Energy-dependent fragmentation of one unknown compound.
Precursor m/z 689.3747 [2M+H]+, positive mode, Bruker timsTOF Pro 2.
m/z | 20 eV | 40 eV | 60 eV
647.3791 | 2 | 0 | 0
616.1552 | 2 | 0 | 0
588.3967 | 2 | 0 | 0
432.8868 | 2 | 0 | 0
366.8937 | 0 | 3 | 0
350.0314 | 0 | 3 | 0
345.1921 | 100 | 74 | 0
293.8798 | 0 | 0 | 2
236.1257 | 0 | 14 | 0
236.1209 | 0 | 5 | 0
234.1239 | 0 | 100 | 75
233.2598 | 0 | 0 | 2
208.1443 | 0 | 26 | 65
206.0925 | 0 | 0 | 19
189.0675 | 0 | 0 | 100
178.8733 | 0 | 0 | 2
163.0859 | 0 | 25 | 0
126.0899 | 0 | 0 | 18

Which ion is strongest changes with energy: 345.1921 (C18H25N4O3+) at the low end, 189.0675 (C10H9N2O2+) at the high end.
MolecularFormula: C18H24N4O3. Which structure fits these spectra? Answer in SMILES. N(CCc1ccco1)C(=O)C1CCC(=O)N(CC)C1c1ccnn1C. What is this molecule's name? (2S,3S)-1-ethyl-N-[2-(furan-2-yl)ethyl]-2-(1-methyl-1H-pyrazol-5-yl)-6-oxopiperidine-3-carboxamide.
